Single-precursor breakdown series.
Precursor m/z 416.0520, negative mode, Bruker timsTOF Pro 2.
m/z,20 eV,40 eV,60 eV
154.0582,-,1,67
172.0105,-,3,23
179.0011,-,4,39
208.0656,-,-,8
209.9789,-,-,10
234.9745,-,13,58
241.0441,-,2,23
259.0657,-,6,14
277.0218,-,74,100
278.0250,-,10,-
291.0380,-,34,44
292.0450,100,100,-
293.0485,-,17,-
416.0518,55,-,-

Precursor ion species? [M-H]-
Major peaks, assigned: 291.0380 C14H12ClN2OS-, 277.0218 C13H10ClN2OS-, 241.0441 C13H9N2OS-, 234.9745 C10H4ClN2OS-
Formula: C16H20ClN3O4S2
Output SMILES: n1c(C(C)(C)C)csc1NC(=O)c1ccc(Cl)c(S(=O)(=O)N(C)OC)c1
